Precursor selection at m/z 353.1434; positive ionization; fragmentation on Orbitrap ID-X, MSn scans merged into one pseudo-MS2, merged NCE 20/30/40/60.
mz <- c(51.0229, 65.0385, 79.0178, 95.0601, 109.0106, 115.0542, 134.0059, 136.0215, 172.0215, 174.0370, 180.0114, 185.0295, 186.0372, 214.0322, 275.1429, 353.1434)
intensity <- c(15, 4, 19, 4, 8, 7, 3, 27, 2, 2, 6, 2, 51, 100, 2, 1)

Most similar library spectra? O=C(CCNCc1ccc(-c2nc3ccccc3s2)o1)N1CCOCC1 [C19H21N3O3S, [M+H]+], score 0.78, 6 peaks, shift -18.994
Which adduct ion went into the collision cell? [M+H]+
Give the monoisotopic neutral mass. 352.1358
Which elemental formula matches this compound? C19H20N4OS
What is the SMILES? Cc1[nH]ncc1CCCNCc1ccc(-c2nc3ccccc3s2)o1
